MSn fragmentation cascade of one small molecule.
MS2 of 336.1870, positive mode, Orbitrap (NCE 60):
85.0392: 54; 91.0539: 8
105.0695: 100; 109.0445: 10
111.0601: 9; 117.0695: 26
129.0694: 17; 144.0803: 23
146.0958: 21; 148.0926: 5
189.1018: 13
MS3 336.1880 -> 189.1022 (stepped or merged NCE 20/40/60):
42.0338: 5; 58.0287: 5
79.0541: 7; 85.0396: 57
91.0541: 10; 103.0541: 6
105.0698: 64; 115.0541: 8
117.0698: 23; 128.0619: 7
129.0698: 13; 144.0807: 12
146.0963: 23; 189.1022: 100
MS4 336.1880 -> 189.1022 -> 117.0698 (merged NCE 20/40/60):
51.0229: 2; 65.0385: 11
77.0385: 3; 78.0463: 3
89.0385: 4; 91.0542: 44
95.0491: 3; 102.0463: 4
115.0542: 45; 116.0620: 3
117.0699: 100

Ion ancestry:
C18H24F2N3O+ -(C7H11F2N)-> C11H13N2O+ -(C2H4N2O)-> C9H9+
1. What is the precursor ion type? [M+H]+
2. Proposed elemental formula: C18H23F2N3O
3. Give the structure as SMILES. C1CN(C(=O)NCC2Cc3ccccc3CN2)CCC12CC2(F)F
